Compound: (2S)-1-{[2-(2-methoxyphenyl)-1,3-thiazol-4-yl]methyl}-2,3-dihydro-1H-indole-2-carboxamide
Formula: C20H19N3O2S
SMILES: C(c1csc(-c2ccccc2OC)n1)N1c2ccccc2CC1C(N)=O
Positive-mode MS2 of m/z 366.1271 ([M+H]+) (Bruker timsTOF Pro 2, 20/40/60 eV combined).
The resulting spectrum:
70.996 (0.04),
107.050 (0.07),
134.061 (0.20),
204.049 (1.00),
321.107 (0.40),
366.127 (0.57)
